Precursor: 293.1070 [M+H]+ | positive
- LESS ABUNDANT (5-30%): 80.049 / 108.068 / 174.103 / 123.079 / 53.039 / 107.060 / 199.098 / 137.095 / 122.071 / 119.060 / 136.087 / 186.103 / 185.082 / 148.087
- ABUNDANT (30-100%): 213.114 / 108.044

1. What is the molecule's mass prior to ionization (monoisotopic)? 292.0994
2. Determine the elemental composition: C13H16N4O2S
3. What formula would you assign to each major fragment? 213.114 C12H13N4+; 123.079 C6H9N3+; 108.068 C6H8N2+; 107.060 C6H7N2+; 80.049 C5H6N+
4. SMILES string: CCc1cc(NCc2ccc(S(C)(=O)=O)nc2)ncn1
5. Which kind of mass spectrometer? Orbitrap ID-X
6. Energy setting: NCE 60
